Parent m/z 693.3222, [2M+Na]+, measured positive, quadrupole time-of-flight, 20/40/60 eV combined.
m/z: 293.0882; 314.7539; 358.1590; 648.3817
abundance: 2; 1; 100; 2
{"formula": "C17H25N3O2S"}
